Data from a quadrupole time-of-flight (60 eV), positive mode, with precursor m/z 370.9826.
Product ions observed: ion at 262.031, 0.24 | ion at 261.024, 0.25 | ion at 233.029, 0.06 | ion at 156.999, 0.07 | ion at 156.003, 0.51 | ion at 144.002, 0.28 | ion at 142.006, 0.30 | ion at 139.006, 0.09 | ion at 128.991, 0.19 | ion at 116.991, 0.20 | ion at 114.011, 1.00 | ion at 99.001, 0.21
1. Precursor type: [M+H]+
2. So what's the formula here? C15H9Cl2FN2O2S
3. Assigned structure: O=C(CSc1nc2cc(Cl)ccc2o1)Nc1ccc(F)cc1Cl
